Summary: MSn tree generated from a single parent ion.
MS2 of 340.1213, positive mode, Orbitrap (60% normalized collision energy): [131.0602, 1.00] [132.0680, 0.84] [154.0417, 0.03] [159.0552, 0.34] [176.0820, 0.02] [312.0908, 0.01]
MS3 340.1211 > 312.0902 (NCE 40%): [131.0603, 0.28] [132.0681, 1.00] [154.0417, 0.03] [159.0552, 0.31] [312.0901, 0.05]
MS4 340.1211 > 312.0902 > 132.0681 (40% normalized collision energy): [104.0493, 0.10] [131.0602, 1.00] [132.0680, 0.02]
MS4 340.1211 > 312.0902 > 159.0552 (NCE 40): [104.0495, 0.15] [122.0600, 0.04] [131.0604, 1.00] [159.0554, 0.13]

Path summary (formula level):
C19H19ClN3O+ -(C2H4)-> C17H15ClN3O+ -(C9H7ClNO)-> C8H8N2+
C19H19ClN3O+ -(C2H4)-> C17H15ClN3O+ -(C8H8ClN)-> C9H7N2O+
ADDUCT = [M+H]+
FORMULA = C19H18ClN3O
SMILES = N(C(=O)Cc1c[nH]c2ncccc12)C1(c2ccc(Cl)cc2)CCC1
